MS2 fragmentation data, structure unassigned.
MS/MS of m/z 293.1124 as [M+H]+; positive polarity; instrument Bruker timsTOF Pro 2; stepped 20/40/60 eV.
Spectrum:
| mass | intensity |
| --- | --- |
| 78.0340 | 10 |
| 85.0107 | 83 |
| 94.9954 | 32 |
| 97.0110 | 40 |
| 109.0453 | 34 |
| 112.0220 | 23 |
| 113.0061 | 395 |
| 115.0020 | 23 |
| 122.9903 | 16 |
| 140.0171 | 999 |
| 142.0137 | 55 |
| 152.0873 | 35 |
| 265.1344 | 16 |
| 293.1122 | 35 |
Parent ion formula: C15H18FN2OS+. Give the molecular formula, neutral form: C15H17FN2OS. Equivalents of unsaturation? 8. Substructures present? amide; tertiary amine; benzene ring; thiophene; aryl fluoride. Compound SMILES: CCN(Cc1cccc(F)c1)Cc1cc(C(N)=O)cs1. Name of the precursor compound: 5-({ethyl[(3-fluorophenyl)methyl]amino}methyl)thiophene-3-carboxamide.
